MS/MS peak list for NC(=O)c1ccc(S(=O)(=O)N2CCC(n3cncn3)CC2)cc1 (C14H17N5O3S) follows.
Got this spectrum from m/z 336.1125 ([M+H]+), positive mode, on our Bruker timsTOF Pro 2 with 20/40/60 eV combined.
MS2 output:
70.040 <25> C2H4N3+
75.023 <16> C6H3+
82.065 <5> C5H8N+
92.049 <8> C6H6N+
103.018 <100> C7H3O+
120.045 <81> C7H6NO+
184.007 <48> C7H6NO3S+
213.033 <42> C8H9N2O3S+
267.080 <75> C12H15N2O3S+
269.078 <6>
319.086 <9> C14H15N4O3S+
336.113 <78> C14H18N5O3S+
